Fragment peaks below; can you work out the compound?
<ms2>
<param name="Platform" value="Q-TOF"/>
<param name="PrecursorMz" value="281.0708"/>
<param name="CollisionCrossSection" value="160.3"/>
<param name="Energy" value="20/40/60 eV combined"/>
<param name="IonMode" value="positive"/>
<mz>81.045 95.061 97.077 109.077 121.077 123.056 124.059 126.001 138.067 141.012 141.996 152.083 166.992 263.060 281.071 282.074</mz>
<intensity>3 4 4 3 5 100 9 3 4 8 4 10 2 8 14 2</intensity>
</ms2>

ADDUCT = [M+H]+
FORMULA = C11H12N4O3S
SMILES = Cc1cc(C(=O)NCc2nc(C(=O)O)cs2)n(C)n1
